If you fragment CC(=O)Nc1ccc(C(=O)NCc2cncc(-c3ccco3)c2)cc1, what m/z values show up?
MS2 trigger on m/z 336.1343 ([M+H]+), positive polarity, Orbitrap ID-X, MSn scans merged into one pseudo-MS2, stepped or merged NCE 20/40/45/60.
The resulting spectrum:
INTENSE (above 30% of base peak): 120.044 [C7H6NO+] 162.055 [C9H8NO2+] 336.134 [C19H18N3O3+]
MODERATE (5-30%): 65.038 92.049 [C6H6N+] 121.028 158.060 [C10H8NO+] 175.087 [C10H11N2O+]
